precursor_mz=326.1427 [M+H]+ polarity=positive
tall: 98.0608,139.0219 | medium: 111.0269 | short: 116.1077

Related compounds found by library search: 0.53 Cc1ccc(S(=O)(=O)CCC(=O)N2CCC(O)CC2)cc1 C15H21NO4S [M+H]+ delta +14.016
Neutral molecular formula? C16H23NO4S
What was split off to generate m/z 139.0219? C9H17NO3
Elucidated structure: Cc1ccc(S(=O)(=O)CCC(=O)N2CCOCC2(C)C)cc1
Name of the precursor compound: 1-(3,3-dimethylmorpholin-4-yl)-3-(4-methylbenzenesulfonyl)propan-1-one
Instrument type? Bruker timsTOF Pro 2
Which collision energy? 40 eV
CCS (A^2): 177.6
